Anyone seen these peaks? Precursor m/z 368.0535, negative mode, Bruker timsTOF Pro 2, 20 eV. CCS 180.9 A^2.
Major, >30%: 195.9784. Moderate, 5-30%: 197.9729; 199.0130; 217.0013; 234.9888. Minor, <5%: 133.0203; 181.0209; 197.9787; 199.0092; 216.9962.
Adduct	[M-H]-
Neutral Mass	369.0604
Precursor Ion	C15H10ClF3N5O-
Fragments	195.9784 C6H2ClF3NO-
Formula	C15H11ClF3N5O
Rdbe	11
Groups	benzene ring; pyridine; trifluoromethyl; aryl chloride
Smiles	O=c1c(Cl)cc(C(F)(F)F)cn1Cc1nnnn1Cc1ccccc1
Name	1-[(1-benzyl-1H-1,2,3,4-tetrazol-5-yl)methyl]-3-chloro-5-(trifluoromethyl)-1,2-dihydropyridin-2-one
